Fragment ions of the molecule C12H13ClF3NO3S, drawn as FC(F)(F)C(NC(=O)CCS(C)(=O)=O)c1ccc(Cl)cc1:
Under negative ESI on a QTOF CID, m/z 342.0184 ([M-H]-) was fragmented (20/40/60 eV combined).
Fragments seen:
data = {63.9625: 85, 78.9862: 775, 175.9909: 344, 195.9976: 127, 219.0096: 219, 239.0154: 117, 322.0119: 157, 342.0189: 1000}
